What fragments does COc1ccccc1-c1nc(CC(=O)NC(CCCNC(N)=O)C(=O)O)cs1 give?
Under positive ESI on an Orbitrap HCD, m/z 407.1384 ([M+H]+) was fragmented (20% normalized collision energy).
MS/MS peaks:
[[390.112]=100 C18H20N3O5S+|[407.139]=43 C18H23N4O5S+|[346.122]=35 C17H20N3O3S+|[232.043]=30 C12H10NO2S+|[250.053]=25|[364.132]=11 C17H22N3O4S+|[204.048]=9 C11H10NOS+|[231.059]=7 C12H11N2OS+]
